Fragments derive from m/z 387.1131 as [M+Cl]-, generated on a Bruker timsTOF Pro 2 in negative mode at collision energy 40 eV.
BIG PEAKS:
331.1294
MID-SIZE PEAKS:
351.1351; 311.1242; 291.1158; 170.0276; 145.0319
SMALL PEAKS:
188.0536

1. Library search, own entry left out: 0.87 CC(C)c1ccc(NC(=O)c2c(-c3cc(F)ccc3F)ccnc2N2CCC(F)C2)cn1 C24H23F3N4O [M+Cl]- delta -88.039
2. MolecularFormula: C15H23F3N2O2S
3. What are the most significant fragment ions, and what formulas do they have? 351.1351 C15H22F3N2O2S-, 331.1294 C15H21F2N2O2S-, 311.1242 C15H20FN2O2S-
4. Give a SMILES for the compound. N#CC1(CS(=O)(=O)NC2CCCCC2CC(F)(F)F)CCCC1
